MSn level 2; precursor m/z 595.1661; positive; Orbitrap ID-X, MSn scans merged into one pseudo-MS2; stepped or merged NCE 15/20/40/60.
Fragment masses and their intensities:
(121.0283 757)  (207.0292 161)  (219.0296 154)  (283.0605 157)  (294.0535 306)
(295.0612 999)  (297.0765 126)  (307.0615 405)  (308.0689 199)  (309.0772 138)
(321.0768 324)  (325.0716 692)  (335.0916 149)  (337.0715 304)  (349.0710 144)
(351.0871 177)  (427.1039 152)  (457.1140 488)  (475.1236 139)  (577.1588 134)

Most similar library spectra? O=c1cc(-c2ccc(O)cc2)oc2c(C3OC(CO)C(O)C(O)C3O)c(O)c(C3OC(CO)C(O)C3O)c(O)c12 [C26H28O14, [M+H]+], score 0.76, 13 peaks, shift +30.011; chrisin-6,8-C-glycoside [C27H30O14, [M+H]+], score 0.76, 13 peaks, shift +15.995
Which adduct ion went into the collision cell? [M+H]+
Molecule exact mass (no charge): 594.1585
MolecularFormula: C27H30O15
Based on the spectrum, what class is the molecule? Phenylpropanoids and polyketides > Flavonoids > Flavonoid glycosides
npclassifier: Shikimates and Phenylpropanoids / Flavonoids
What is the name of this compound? Vicenin 2
Please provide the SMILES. OC1C(O)C(CO)OC(c2c(O)c(C3OC(CO)C(O)C(O)C3O)c3oc(-c4ccc(O)cc4)cc(=O)c3c2O)C1O
